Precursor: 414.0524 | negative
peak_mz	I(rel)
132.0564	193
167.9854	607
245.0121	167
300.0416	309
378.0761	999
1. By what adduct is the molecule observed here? [M+Cl]-
2. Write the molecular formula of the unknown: C19H14ClN5O2
3. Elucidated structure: Cc1[nH]nc2ncc(C(=O)Nc3ccc(Oc4ccncc4)c(Cl)c3)cc12
4. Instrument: Orbitrap ID-X, MSn scans merged into one pseudo-MS2
5. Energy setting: merged NCE 15/20/40/60
